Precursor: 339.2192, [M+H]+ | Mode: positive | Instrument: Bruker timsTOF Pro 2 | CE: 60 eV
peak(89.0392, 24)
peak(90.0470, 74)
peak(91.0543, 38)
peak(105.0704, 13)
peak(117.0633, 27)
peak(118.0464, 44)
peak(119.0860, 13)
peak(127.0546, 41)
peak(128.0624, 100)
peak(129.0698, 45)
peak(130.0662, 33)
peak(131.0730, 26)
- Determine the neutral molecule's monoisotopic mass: 338.2107
- Formula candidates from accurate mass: C20H26N4O (+3.7 ppm), C12H30N6O3S (+5.7 ppm), C13H23FN10 (+8.3 ppm); 23 CHNOPSFCl formulas within 10 ppm
- Which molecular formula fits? C20H26N4O
- Can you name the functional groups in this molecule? amide, benzene ring, pyrimidine
- Assigned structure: CCc1cc(CC)nc(N(C)Cc2ccc(C(=O)NC3CC3)cc2)n1
